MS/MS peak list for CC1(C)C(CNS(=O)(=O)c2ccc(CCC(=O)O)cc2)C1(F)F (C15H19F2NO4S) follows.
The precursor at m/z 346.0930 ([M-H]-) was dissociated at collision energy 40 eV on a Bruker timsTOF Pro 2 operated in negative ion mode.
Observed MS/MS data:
strong	198.0410, 184.0442
medium	156.0124, 167.0171, 139.9936, 168.0248, 274.0727, 120.0822, 169.0324, 182.0289, 64.9713
weak	141.0009, 148.0456, 92.0510, 213.0223, 140.0168, 228.0335, 252.1073
